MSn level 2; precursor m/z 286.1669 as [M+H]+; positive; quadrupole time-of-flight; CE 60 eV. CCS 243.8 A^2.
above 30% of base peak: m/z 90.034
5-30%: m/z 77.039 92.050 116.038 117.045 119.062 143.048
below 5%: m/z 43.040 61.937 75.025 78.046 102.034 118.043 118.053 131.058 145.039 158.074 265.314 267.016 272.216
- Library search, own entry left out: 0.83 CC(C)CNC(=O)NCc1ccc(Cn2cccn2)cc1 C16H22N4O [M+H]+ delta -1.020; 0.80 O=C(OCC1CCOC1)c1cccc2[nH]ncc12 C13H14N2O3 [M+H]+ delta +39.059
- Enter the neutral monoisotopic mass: 285.1590
- Formulas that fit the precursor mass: C15H19N5O (+2.3 ppm), C11H24FNO6 (+3.0 ppm), C9H21F2N5O3 (-5.7 ppm); 14 CHNOPSFCl formulas within 10 ppm
- Which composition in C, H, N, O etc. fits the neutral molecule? C15H19N5O
- Which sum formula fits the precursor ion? C15H20N5O+
- Assign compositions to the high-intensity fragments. 92.050 C6H6N+, 77.039 C6H5+, 75.025 C6H3+
- Are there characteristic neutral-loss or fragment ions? 77.039 = phenyl
- Please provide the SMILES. CN(C(=O)c1cccc(-n2cnnn2)c1)C1CCCCC1
- Name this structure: N-cyclohexyl-N-methyl-3-(1H-1,2,3,4-tetrazol-1-yl)benzamide
